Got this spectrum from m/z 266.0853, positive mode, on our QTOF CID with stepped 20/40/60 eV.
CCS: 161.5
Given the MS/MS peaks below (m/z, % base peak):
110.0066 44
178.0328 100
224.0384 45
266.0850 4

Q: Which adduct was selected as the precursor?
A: [M+H]+
Q: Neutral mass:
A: 265.0773
Q: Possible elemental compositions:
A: C13H15NO3S (+2.9 ppm), C11H12FN5S (-6.5 ppm), C12H18Cl2FN (-7.6 ppm); 21 CHNOPSFCl formulas within 10 ppm
Q: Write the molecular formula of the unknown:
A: C13H15NO3S
Q: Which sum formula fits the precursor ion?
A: C13H16NO3S+
Q: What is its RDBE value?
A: 7
Q: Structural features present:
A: ester, thiophene
Q: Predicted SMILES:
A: Cc1oc(-c2cccs2)nc1CC(=O)OC(C)C
Q: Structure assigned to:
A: propan-2-yl 2-[5-methyl-2-(thiophen-2-yl)-1,3-oxazol-4-yl]acetate
